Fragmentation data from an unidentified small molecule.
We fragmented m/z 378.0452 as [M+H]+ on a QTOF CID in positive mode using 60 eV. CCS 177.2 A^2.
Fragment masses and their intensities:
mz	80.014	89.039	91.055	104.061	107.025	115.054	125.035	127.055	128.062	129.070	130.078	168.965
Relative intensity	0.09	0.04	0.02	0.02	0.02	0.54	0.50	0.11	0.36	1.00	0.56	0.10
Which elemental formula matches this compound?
C16H16BrN3O3
What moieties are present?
carboxylic acid; amide; benzene ring; pyrrolidine; pyrazole; aryl bromide
Annotation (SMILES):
O=C(O)c1cnn(CC(=O)N2CCCC2c2ccccc2Br)c1
Chemical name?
1-{2-[2-(2-bromophenyl)pyrrolidin-1-yl]-2-oxoethyl}-1H-pyrazole-4-carboxylic acid
